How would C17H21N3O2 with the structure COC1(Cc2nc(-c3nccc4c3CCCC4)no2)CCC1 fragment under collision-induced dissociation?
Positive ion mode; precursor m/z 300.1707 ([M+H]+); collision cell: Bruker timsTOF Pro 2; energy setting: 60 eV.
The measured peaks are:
abundant [over 30%]: [85.066 [C5H9O+] / 103.055 [C8H7+] / 117.058 [C8H7N+] / 130.066 [C9H8N+] / 142.054 / 157.077]
less abundant [5 to 30%]: [77.040 / 105.071 / 132.081 [C9H10N+] / 146.072 [C8H8N3+] / 155.061 / 174.104 [C10H12N3+]]
CCS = 174.3
